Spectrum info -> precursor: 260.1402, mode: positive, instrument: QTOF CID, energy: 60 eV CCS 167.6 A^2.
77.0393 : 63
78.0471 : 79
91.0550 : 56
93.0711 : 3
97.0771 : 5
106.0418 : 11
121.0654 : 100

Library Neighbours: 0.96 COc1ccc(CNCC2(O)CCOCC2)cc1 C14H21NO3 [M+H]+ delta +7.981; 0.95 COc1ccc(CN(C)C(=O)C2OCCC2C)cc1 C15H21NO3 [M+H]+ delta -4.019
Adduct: [M+H]+
Candidate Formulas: C7H17N9S (+0.6 ppm), C14H17N3O2 (+3.3 ppm), C8H19F2N3O4 (-5.6 ppm), C11H21ClF3N (+5.6 ppm), C11H21N3O2S (-9.7 ppm); 13 CHNOPSFCl formulas within 10 ppm
Formula: C14H17N3O2
Groups: amide, methoxy, benzene ring, pyrazole
Smiles: c1cc(CNC(=O)c2c(C)cnn2C)ccc1OC
